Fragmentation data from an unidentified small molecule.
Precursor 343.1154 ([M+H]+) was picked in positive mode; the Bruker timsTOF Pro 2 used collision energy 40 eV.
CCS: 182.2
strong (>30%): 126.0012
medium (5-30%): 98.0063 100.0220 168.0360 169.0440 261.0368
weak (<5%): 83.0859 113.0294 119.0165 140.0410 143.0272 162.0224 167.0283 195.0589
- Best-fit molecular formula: C15H22N2O3S2
- What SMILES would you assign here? C1CCCC(N(C(=O)c2scnc2C)C2CCS(=O)(=O)C2)C1
